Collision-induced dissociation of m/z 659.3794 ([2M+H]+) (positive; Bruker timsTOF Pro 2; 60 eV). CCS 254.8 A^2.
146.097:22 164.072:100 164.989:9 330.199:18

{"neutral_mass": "329.1852", "formula": "C17H23N5O2", "smiles": "CCOc1nc(C)ccc1C(=O)N1CCCC(Cn2cncn2)C1"}
